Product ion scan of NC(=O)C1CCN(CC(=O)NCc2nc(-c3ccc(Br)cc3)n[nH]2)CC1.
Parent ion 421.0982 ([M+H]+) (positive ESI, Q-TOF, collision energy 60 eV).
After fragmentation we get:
(69.071; 4) [C5H9+] (77.038; 3) [C6H5+] (80.049; 5) [C5H6N+] (84.081; 8) [C5H10N+] (94.066; 8) [C6H8N+] (95.074; 11) [C6H9N+] (96.081; 71) [C6H10N+] (98.061; 43) [C5H8NO+] (112.076; 33) [C6H10NO+] (123.092; 4) [C7H11N2+] (124.076; 13) [C7H10NO+] (141.103; 100) [C7H13N2O+] (142.086; 4) (181.961; 8) (235.983; 21) [C9H7BrN3+] (265.010; 3) [C10H10BrN4+]
